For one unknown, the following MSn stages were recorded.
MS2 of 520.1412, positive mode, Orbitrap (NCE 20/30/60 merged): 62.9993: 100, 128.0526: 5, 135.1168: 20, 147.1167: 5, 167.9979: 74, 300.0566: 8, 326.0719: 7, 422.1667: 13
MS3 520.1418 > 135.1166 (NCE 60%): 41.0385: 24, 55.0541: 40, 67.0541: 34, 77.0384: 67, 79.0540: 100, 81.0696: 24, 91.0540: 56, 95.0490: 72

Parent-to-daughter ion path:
C23H33Cl2NO6P+ -(C13H18Cl2NO6P)-> C10H15+
Q: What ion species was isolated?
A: [M+H]+
Q: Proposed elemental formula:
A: C23H32Cl2NO6P
Q: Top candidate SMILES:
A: CC12CCC3c4ccc(OC(=O)N(CCCl)CCCl)cc4CCC3C1CCC2OP(=O)(O)O
Q: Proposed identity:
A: Estramustine phosphate
